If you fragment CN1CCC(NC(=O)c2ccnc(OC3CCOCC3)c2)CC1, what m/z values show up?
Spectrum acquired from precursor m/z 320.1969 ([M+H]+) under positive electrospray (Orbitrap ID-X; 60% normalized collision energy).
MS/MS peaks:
42.034:3 <C2H4N+>
44.049:9 <C2H6N+>
55.054:27 <C4H7+>
67.054:3 <C5H7+>
70.065:33 <C4H8N+>
96.080:6 <C6H10N+>
98.096:100 <C6H12N+>
122.023:16 <C6H4NO2+>
177.066:6 <C9H9N2O2+>
205.097:7 <C11H13N2O2+>
206.081:2 <C11H12NO3+>
236.140:4 <C12H18N3O2+>
